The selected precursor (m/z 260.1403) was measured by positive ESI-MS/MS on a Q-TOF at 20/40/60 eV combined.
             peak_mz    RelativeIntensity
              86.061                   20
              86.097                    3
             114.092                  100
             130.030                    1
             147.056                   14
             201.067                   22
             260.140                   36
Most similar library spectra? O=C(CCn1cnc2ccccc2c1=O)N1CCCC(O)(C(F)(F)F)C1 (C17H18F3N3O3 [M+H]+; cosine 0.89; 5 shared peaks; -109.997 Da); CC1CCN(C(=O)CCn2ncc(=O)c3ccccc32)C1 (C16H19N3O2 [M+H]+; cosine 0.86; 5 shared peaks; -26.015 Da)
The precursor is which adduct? [M+H]+
What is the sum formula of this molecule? C14H17N3O2
Which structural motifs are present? amide, benzene ring, pyrimidine
Which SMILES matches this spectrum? CCN(C)C(=O)CCn1cnc2ccccc2c1=O
